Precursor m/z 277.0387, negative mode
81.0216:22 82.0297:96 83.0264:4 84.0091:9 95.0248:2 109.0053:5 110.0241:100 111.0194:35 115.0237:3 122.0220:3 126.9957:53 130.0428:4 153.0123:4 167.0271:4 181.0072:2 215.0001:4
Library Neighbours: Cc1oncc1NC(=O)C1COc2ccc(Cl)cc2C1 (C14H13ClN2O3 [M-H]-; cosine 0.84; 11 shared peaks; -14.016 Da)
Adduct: [M-H]-
Formula: C13H11ClN2O3
Fragments: 126.9957 C6H4ClO-, 110.0241 C5H4NO2-, 82.0297 C4H4NO-
Smiles: O=C(Nc1cnoc1)C1COc2ccc(Cl)cc2C1
Name: 6-chloro-N-(1,2-oxazol-4-yl)-3,4-dihydro-2H-1-benzopyran-3-carboxamide
Instrument: Bruker timsTOF Pro 2
Collision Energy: 60 eV
Ccs: 161.8
